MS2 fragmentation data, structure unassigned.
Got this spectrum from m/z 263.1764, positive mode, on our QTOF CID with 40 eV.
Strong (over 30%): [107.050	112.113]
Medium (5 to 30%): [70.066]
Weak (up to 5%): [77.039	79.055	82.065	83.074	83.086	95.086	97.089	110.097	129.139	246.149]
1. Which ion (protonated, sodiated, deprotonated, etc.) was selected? [M+H]+
2. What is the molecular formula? C15H22N2O2
3. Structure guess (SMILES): CC1CCNC(C)C1NC(=O)Cc1cccc(O)c1
